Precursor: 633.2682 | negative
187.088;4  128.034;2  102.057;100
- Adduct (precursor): [2M-H]-
- Assigned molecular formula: C16H19N3O4
- Assigned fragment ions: 187.088 C11H11N2O-, 102.057 C4H8NO2-
- SMILES: Cn1c(=O)c(CNC(=O)NCCCC(=O)O)cc2ccccc21
- Instrument: Bruker timsTOF Pro 2
- Energy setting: 60 eV
- Collision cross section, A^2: 229.8
